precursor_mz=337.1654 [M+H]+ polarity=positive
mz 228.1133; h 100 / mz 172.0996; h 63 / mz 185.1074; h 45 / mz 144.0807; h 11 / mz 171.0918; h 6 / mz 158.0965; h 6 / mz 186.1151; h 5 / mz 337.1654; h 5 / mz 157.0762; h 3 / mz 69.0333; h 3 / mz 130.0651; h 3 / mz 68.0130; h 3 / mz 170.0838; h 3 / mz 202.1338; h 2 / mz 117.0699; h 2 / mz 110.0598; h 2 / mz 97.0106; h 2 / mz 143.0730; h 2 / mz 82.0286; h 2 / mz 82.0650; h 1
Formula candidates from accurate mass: C11H21F5N4O2 (-1.0 ppm), C19H20N4O2 (-1.5 ppm), C14H20F4N4O (+2.4 ppm), C13H25ClF4N2O (-3.1 ppm), C14H23F3N4S (-4.3 ppm); 22 CHNOPSFCl formulas within 5 ppm. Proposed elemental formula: C19H20N4O2. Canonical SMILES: Cn1nccc1-c1ccc(CCNC(=O)c2cc(C3CC3)on2)cc1. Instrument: Orbitrap ID-X. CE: 45% (normalized).
